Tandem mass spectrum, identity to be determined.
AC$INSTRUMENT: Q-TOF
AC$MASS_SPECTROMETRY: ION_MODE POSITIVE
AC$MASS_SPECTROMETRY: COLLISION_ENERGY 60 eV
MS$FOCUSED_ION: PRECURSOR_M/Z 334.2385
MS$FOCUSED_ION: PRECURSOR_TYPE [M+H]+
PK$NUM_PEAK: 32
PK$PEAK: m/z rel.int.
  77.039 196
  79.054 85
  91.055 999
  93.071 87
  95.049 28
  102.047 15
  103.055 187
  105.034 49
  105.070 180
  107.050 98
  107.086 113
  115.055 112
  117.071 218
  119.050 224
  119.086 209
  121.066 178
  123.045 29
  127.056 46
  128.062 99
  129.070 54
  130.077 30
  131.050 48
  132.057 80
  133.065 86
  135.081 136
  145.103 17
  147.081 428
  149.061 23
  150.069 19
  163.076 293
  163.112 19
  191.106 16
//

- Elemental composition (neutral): C20H31NO3
- Structure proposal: CC1Cc2cc(OCC)c(CN3CCC(CC)(CO)CC3)cc2O1
